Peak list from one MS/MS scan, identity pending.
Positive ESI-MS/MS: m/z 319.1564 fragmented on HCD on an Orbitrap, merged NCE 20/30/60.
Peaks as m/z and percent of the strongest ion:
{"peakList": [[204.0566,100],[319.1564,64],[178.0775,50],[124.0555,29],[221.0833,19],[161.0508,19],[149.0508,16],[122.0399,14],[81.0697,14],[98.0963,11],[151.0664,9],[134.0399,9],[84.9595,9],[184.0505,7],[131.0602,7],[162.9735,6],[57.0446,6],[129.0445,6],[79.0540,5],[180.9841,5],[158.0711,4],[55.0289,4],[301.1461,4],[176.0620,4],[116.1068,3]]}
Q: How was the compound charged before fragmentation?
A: [M+H]+
Q: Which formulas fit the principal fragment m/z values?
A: 221.0833 C10H10FN4O+; 204.0566 C10H7FN3O+; 184.0505 C10H6N3O+; 178.0775 C9H9FN3+; 161.0508 C9H6FN2+; 98.0963 C6H12N+; 81.0697 C6H9+; 57.0446 C2H5N2+
Q: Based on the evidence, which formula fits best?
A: C16H19FN4O2
Q: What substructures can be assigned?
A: alcohol; urea; benzene ring; pyrazole; aryl fluoride
Q: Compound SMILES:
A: O=C(Nc1cnn(-c2ccccc2F)c1)NC1CCC(O)CC1
